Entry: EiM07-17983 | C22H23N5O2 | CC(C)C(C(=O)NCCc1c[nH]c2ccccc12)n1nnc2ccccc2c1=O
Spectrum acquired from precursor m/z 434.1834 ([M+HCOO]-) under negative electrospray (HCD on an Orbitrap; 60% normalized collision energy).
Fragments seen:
41.998 19 CNO-
44.998 100
92.050 3 C6H6N-
98.011 3
116.050 4 C8H6N-
130.065 12 C9H8N-
131.037 10
132.032 6
141.066 12
157.076 8 C10H9N2-
192.080 4
232.075 5
